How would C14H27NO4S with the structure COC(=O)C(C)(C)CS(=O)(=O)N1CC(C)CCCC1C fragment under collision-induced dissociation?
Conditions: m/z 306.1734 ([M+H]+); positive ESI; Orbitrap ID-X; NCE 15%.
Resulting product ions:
mz <- c(179.0372, 274.1475, 111.1166, 69.0696, 306.1731, 128.1432, 59.0490, 115.0752)
intensity <- c(1.00, 0.47, 0.34, 0.24, 0.10, 0.09, 0.06, 0.04)
annotation <- c("C6H11O4S+", "C13H24NO3S+", "C8H15+", "C5H9+", "C14H28NO4S+", "C8H18N+", "C3H7O+", "C6H11O2+")
